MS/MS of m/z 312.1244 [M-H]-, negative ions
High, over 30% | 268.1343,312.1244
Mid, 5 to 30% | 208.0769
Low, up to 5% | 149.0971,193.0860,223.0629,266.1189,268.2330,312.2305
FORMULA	C18H19NO4
FRAGMENTS	268.1343 C17H18NO2-; 266.1189 C17H16NO2-; 208.0769 C14H10NO-
SMILES	CC(C)OCc1ccc(C(=O)Nc2ccccc2C(=O)O)cc1
NAME	2-{4-[(propan-2-yloxy)methyl]benzamido}benzoic acid
INSTRUMENT	Bruker timsTOF Pro 2
COLLISION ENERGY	20 eV
CCS	183.2
